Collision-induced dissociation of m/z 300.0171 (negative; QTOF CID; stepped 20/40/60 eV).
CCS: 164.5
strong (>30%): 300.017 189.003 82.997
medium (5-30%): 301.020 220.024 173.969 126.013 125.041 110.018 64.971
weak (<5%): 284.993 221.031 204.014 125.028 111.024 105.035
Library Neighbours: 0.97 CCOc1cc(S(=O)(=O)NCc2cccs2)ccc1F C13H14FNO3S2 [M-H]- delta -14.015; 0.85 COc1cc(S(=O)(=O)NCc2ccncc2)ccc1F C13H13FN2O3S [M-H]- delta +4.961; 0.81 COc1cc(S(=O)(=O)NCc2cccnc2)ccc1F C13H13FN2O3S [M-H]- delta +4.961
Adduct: [M-H]-
Formula: C12H12FNO3S2
Precursor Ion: C12H11FNO3S2-
Smiles: COc1cc(S(=O)(=O)NCc2cccs2)ccc1F
Name: 4-fluoro-3-methoxy-N-[(thiophen-2-yl)methyl]benzene-1-sulfonamide
